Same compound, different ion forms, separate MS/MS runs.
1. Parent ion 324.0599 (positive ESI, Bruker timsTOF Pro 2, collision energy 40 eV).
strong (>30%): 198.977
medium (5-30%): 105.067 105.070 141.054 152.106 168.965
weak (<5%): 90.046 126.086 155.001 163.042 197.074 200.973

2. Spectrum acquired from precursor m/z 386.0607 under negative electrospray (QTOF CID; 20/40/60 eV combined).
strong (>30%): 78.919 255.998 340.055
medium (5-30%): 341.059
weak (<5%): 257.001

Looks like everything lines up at 341.0632 from 324.0599 as [M+H-H2O]+; 341.0625 from 386.0607 as [M+HCOO]- neutral.
{"formula": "C15H20BrNO3", "fragments": "from the [M+H-H2O]+ precursor, 198.977 C8H8BrO+; 168.965 C7H6Br+; 152.106 C9H14NO+; 105.070 C8H9+; 90.046 C7H6+", "smiles": "COc1cc(Br)cc(CNC(=O)CC2(O)CCCC2)c1"}
